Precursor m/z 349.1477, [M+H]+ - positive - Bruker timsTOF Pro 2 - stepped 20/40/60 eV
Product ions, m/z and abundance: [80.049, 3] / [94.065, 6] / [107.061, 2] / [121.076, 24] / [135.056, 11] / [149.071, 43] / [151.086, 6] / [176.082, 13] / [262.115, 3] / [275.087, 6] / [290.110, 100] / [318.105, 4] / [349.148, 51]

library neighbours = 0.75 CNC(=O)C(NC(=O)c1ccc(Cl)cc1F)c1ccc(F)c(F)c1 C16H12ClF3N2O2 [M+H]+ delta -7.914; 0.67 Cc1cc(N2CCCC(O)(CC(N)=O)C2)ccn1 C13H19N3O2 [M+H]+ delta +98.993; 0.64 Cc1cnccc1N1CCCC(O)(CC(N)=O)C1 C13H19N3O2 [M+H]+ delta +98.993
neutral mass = 348.1398
candidate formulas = C17H18F2N4O2 (+1.8 ppm), C12H24F3N2O4P (-6.2 ppm), C10H23F2N4O5P (+8.6 ppm); 74 CHNOPSFCl formulas within 10 ppm
formula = C17H18F2N4O2
precursor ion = C17H19F2N4O2+
fragments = 290.110 C15H14F2N3O+; 176.082 C9H10N3O+; 149.071 C8H9N2O+; 135.056 C7H7N2O+; 121.076 C7H9N2+
smiles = c1(F)ccc(C(NC(=O)c2ccc(N(C)C)nc2)C(=O)NC)cc1F
name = 2-(3,4-difluorophenyl)-2-{[6-(dimethylamino)pyridin-3-yl]formamido}-N-methylacetamide
